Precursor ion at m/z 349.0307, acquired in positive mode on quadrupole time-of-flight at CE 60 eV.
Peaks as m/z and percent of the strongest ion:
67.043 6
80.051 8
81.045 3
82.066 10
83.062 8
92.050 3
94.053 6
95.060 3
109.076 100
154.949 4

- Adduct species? [M+H]+
- What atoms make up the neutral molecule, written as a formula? C14H13BrN4O2
- What's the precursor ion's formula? C14H14BrN4O2+
- Write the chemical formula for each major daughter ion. 154.949 C6H4Br+, 109.076 C6H9N2+, 95.060 C5H7N2+, 94.053 C5H6N2+, 83.062 C4H7N2+, 81.045 C4H5N2+, 80.051 C5H6N+
- Resolved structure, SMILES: Cn1nccc1CCn1c(-c2cccc(Br)c2)noc1=O
